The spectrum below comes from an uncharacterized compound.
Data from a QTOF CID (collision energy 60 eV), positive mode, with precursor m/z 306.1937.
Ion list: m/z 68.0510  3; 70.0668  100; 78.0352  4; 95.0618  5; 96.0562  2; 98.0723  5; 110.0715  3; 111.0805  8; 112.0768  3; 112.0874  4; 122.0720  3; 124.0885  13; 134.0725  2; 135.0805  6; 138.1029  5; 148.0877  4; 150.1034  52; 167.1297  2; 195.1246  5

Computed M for [M+H]+: 306.1937 - 1.0073 = 305.1864
Against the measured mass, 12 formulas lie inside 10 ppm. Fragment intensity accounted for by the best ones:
C12H24FN5O3 +0.3 ppm, 98%
C13H28N3O3P -1.3 ppm, 92%
C15H23N5O2 +4.1 ppm, 100%
C10H21F2N9 -7.8 ppm, 96%
C20H23N3 -9.1 ppm, 96%
Formula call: C15H23N5O2 | +4.1 ppm | RDBE 7
Main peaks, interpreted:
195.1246 C9H15N4O+, loss of C6H9NO
150.1034 C8H12N3+, loss of C7H12N2O2
138.1029 C7H12N3+, loss of C8H12N2O2
135.0805 C9H11O+, loss of C6H13N5O
124.0885 C6H10N3+, loss of C9H14N2O2
111.0805 C7H11O+, loss of C8H13N5O
98.0723 C4H8N3+, loss of C11H16N2O2
95.0618 C5H7N2+, loss of C10H17N3O2
70.0668 C4H8N+, loss of C11H16N4O2; pyrrolinium (proline/pyrrolidine immonium)
Fragment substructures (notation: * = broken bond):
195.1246 *C(=O)NC1CCc2nnc(CC)n2C1
150.1034 *C1CCc2nnc(CC)n2C1
138.1029 *CCc1nnc(CC)n1C*
98.0723 *c1nnc(CC)n1*
The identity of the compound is CCc1nnc2n1CC(NC(=O)C1CCCN1C(C)=O)CC2, formula C15H23N5O2.
